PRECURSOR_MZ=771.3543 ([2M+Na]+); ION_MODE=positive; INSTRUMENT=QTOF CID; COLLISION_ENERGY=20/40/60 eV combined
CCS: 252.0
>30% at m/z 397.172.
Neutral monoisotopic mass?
374.1817
Molecular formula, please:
C18H25F3N2O3
RDB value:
6
